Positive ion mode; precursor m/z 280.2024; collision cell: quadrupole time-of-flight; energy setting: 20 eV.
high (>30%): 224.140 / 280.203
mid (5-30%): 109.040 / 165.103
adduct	[M+H]+
candidate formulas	C15H25N3O2 (+1.6 ppm), C13H30NO3P (-4.3 ppm), C10H26ClN7 (+4.7 ppm), C8H22FN9O (+7.1 ppm); 7 CHNOPSFCl formulas within 10 ppm
formula	C15H25N3O2
groups	amide, pyrazole
smiles	Cc1c(C(=O)NC2COCC2(C)C)cnn1C(C)(C)C
name	1-tert-butyl-N-(4,4-dimethyloxolan-3-yl)-5-methyl-1H-pyrazole-4-carboxamide
